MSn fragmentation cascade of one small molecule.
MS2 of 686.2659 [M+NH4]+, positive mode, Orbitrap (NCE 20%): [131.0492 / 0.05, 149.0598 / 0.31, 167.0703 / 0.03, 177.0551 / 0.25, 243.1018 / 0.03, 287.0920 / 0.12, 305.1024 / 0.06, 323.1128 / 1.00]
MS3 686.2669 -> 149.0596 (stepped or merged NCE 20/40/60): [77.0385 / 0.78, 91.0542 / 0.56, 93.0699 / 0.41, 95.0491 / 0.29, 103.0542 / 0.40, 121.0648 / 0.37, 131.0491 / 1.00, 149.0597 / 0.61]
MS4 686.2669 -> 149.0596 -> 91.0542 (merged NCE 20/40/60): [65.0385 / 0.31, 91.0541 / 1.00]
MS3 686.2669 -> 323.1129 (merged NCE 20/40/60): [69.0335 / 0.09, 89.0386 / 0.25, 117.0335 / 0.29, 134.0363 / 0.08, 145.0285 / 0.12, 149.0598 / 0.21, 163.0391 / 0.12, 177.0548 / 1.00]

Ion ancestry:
C31H44NO16+ -(C22H35NO14)-> C9H9O2+ -(C2H2O2)-> C7H7+
C31H44NO16+ -(C15H25NO9)-> C16H19O7+
FORMULA: C31H40O16
NAME: Scropheanoside I
SMILES: COc1ccc(C=CC(=O)OC2C(C)OC(OC3C=C(CO)C4C(OC5OC(CO)C(O)C(O)C5O)OC=CC34)C(O)C2O)cc1O
